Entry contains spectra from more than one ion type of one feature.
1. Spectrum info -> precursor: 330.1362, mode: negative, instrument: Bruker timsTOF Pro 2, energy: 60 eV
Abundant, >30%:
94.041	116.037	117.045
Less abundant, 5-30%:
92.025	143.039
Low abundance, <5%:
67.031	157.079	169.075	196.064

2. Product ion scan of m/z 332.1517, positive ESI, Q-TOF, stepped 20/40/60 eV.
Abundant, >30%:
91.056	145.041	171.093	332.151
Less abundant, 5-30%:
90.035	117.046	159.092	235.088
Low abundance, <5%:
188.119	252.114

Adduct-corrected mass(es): 331.1435 from 330.1362 as [M-H]-; 331.1444 from 332.1517 as [M+H]+.
Q: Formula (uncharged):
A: C19H17N5O
Q: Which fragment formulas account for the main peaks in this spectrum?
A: from the [M+H]+ precursor, 171.093 C11H11N2+; 159.092 C10H11N2+; 145.041 C8H5N2O+; 117.046 C7H5N2+; 91.056 C7H7+
Q: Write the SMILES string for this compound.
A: O=C(NCc1nccn1Cc1ccccc1)c1cccc2cn[nH]c12
